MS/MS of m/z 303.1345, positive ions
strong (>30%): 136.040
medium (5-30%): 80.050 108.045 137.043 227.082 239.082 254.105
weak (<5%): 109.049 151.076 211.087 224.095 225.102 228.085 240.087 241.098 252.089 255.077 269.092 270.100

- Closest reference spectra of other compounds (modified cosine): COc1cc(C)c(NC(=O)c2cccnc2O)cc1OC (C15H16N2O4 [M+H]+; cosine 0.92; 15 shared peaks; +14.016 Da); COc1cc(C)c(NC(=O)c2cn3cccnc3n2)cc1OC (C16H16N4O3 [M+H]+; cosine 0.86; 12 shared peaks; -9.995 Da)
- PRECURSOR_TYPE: [M+H]+
- Which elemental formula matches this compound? C16H18N2O4
- Peak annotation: 255.077 C14H11N2O3+; 254.105 C15H14N2O2+; 239.082 C14H11N2O2+; 227.082 C13H11N2O2+; 211.087 C13H11N2O+; 136.040 C7H6NO2+; 108.045 C6H6NO+; 80.050 C5H6N+
- Tentative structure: COc1cc(C)c(NC(=O)c2ccc(C)[nH]c2=O)cc1OC
- Which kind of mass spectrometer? Bruker timsTOF Pro 2
- Which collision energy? 40 eV
- CCS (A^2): 173.4
